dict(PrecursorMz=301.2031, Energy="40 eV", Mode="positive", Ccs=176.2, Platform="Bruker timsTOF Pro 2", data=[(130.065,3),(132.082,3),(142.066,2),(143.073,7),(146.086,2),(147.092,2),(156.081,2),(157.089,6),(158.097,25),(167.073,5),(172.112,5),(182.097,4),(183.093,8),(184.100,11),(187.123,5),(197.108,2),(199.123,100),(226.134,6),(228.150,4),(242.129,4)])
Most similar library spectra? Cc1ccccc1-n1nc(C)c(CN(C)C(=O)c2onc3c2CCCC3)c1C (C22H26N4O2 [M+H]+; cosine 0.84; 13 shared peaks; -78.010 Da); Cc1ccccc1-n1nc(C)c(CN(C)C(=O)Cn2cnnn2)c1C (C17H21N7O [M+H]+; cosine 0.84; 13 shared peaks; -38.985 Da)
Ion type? [M+H]+
Write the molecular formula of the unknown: C17H24N4O
Which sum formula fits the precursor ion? C17H25N4O+
Annotated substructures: amide, tertiary amine, benzene ring, pyrazole
Structure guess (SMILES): C(=O)(CN(C)C)NCc1c(C)nn(-c2ccccc2C)c1C
